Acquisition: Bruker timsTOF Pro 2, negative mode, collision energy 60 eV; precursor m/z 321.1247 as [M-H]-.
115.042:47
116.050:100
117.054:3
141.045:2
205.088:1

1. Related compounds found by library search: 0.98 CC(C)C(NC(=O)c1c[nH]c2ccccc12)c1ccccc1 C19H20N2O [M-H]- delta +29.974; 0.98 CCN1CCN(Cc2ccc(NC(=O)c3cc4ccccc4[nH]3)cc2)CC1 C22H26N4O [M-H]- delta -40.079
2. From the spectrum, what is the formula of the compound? C19H18N2O3
3. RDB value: 12
4. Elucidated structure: CC(Cc1ccc(NC(=O)c2cc3ccccc3[nH]2)cc1)C(=O)O
5. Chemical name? 3-[4-(1H-indole-2-amido)phenyl]-2-methylpropanoic acid
